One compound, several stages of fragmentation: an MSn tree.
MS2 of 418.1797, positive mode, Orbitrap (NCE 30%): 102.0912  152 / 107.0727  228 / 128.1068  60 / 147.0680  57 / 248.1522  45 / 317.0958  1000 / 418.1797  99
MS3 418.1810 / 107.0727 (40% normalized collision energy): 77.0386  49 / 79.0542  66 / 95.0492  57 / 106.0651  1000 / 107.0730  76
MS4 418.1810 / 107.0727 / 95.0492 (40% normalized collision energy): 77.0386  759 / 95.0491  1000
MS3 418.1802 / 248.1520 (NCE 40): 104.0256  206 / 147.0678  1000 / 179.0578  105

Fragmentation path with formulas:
C21H28N3O4S+, minus C14H19N2O4S gives C7H9N+
C21H28N3O4S+, minus C7H8NO2S gives C14H20N2O2+
{"adduct": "[M+H]+", "formula": "C21H27N3O4S", "smiles": "CC1CN(CCNC(=O)c2cccc(S(=O)(=O)N(C)c3ccccc3)c2)CCO1"}
